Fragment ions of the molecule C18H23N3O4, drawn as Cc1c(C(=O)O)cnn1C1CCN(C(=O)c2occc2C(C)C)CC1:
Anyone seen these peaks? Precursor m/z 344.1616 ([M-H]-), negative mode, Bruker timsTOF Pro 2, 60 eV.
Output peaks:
high (above 30% of base peak): 81.046 [C4H5N2-]. mid (5-30%): 83.051 [C5H7O-], 107.063 [C6H7N2-], 109.065 [C7H9O-], 118.027, 133.053 [C8H7NO-]. low (below 5%): 93.032, 107.027 [C5H3N2O-], 110.073, 137.061 [C8H9O2-].
Ion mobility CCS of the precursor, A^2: 201.0
